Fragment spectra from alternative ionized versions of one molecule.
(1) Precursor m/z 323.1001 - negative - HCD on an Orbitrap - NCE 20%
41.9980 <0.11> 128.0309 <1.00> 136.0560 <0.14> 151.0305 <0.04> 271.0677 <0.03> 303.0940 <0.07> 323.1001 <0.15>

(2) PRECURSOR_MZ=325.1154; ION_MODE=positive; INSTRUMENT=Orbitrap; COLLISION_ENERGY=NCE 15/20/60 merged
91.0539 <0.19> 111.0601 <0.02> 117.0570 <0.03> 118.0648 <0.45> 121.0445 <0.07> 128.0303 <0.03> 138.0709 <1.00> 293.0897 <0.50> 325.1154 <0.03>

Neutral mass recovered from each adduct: 324.1074 from 323.1001 as [M-H]-, 324.1081 from 325.1154 as [M+H]+.
formula	C16H15F3N2O2
fragments	from the [M-H]- precursor, 303.0940 C16H13F2N2O2-, 136.0560 C8H7FN-, 128.0309 C6H4F2N-, 41.9980 CNO-
smiles	COC(CNC(=O)Nc1c(F)cccc1F)c1cccc(F)c1
